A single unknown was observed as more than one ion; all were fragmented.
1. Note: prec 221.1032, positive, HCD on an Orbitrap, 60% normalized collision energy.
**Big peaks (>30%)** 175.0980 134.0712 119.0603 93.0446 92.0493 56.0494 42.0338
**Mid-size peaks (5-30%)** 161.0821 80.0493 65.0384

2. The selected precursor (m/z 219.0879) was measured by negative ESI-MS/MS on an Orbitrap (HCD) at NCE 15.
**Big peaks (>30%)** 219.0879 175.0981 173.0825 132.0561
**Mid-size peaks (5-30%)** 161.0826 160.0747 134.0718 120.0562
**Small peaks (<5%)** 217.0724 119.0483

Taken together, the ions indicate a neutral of 220.0959 from 221.1032 as [M+H]+; 220.0952 from 219.0879 as [M-H]-.
1. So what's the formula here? C10H12N4O2
2. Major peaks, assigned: from the [M-H]- precursor, 175.0981 C9H11N4-, 173.0825 C9H9N4-, 161.0826 C8H9N4-, 160.0747 C8H8N4-, 132.0561 C7H6N3-
3. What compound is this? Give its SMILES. Cc1nn(C)cc1-c1ccn(CC(=O)O)n1
